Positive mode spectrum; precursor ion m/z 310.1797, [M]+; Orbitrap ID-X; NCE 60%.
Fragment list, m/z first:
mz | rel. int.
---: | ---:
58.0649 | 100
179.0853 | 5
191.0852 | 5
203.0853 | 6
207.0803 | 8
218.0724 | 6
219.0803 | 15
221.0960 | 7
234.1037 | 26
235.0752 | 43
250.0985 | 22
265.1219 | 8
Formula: C20H24NO2+
Smiles: COc1cc2c3c(c1OC)-c1ccccc1CC3[N+](C)(C)CC2
Name: N-Methylnuciferine
